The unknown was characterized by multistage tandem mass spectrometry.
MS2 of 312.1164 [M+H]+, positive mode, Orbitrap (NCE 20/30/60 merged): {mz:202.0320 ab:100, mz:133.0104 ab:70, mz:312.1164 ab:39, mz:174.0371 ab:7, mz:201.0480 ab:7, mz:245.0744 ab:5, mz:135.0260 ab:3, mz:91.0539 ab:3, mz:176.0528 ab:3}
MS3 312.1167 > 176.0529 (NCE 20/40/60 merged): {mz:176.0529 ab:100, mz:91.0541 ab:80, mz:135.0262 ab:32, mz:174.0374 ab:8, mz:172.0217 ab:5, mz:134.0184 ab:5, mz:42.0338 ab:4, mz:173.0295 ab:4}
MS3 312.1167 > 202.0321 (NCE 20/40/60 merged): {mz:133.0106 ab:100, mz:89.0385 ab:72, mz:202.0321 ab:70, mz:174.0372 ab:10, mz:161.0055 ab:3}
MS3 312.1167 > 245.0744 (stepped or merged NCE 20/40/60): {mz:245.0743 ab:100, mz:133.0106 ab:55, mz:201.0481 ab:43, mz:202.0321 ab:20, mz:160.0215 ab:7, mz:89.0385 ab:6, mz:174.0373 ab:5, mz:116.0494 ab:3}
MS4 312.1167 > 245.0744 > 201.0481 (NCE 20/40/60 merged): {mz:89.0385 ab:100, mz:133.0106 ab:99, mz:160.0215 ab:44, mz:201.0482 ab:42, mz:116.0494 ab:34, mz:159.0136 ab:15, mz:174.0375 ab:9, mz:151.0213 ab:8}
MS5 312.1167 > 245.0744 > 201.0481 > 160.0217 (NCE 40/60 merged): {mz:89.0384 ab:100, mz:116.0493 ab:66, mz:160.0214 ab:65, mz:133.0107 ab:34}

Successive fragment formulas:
C17H18N3OS+ -(C7H8N2O)-> C10H10NS+
C17H18N3OS+ -(C6H10N2)-> C11H8NOS+
C17H18N3OS+ -(C4H5N)-> C13H13N2OS+ -(C2H4O)-> C11H9N2S+ -(C2H3N)-> C9H6NS+
formula	C17H17N3OS
name	2-methyl-4-phenyl-N-[2-(1H-pyrrol-1-yl)ethyl]-1,3-thiazole-5-carboxamide
smiles	c1ccn(CCNC(=O)c2sc(C)nc2-c2ccccc2)c1
